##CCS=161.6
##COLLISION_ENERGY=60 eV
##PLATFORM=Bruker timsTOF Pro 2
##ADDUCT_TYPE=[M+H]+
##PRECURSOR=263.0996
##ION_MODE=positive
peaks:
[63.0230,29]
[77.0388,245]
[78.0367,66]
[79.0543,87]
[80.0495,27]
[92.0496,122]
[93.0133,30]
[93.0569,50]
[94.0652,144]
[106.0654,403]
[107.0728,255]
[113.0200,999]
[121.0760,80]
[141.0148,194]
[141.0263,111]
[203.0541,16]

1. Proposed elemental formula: C14H12F2N2O
2. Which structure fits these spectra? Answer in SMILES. Cc1ccc(CNC(=O)c2ccc(F)c(F)c2)cn1
3. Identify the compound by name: 3,4-difluoro-N-[(6-methylpyridin-3-yl)methyl]benzamide
